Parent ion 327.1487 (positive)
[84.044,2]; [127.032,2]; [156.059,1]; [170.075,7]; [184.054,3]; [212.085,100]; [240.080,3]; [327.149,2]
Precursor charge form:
[M+H]+
Exact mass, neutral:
326.1413
Formula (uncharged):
C14H22N4O3S
PRECURSOR_FORMULA:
C14H23N4O3S+
What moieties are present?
amide; morpholine
Putative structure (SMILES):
CC(C)c1nnc(N2CCOC(C(=O)N3CCOCC3)C2)s1
Identify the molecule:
2-(morpholine-4-carbonyl)-4-[5-(propan-2-yl)-1,3,4-thiadiazol-2-yl]morpholine
Instrument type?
Orbitrap ID-X
Energy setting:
45% (normalized)
